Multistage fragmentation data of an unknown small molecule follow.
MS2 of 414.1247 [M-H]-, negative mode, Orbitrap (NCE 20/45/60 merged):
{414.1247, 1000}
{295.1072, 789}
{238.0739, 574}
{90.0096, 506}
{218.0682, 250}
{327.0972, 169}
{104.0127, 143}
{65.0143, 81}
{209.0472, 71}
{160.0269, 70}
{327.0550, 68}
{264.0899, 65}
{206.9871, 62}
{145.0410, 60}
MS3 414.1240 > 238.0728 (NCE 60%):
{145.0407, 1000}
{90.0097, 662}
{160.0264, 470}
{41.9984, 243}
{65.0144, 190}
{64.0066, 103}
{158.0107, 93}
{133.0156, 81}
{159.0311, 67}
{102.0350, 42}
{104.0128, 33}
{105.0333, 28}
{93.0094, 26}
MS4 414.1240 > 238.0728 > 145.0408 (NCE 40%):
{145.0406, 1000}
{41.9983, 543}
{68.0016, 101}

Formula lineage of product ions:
C19H20N5O4S- -(C7H12O3S)-> C12H8N5O-
Which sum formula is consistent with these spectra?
C19H21N5O4S
Connectivity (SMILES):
N#Cc1c(N2CCOCC2)n[nH]c1NC(=O)c1ccc(S(=O)(=O)CC2CC2)cc1
